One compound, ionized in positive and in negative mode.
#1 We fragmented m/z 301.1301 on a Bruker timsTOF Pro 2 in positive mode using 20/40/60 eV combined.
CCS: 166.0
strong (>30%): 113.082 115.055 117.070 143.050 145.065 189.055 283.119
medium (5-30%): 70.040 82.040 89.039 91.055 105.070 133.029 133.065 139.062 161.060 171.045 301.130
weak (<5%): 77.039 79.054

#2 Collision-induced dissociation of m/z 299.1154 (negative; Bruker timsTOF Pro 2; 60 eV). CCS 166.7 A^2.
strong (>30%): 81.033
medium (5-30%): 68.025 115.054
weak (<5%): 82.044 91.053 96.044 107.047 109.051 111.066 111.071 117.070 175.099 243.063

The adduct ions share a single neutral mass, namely 300.1228 from 301.1301 as [M+H]+, 300.1227 from 299.1154 as [M-H]-.
1. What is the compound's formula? C15H16N4O3
2. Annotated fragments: from the [M+H]+ precursor, 189.055 C11H9O3+, 145.065 C10H9O+, 143.050 C10H7O+, 115.055 C9H7+, 113.082 C4H9N4+
3. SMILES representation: O1C(=O)c2ccccc2CC1(C)C(=O)N(C)Cc1nnc[nH]1
4. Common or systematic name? N,3-dimethyl-1-oxo-N-[(4H-1,2,4-triazol-3-yl)methyl]-3,4-dihydro-1H-2-benzopyran-3-carboxamide
